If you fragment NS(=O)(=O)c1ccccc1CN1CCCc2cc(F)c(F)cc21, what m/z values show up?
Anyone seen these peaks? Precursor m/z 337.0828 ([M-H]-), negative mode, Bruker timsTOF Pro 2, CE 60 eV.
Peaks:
MZ;Intensity
63.963;3
77.966;8
78.973;5
79.981;6
142.047;5
144.026;9
164.032;100
166.048;28
168.063;4
